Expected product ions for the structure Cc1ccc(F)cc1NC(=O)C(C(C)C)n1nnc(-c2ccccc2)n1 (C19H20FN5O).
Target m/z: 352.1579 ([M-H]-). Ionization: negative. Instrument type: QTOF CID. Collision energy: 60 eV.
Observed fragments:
strong (>30%): 89.040 117.046
medium (5-30%): 124.057 [C7H7FN-] 134.041 [C8H5FN-] 145.052 [C7H5N4-]
weak (<5%): 161.097 210.075 238.066
Collision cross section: 188.8
